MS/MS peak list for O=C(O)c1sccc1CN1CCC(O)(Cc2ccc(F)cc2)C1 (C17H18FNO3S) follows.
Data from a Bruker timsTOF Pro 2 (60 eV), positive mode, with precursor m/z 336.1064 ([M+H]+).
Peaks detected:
strong (>30%): 85.0114 109.0455 141.0012
medium (5-30%): 97.0115 113.0065 138.9853
weak (<5%): 110.9903 125.0064 162.0377 164.0537 190.0331
Ion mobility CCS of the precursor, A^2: 174.7
